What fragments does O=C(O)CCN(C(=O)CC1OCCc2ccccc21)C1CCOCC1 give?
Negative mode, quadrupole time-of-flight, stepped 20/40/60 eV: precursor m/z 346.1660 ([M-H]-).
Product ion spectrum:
71.0506;3.2
142.0866;9.6
143.0495;3.4
172.0976;100.0
244.1367;14.9
346.1655;44.3
Ion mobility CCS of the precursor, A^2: 194.5
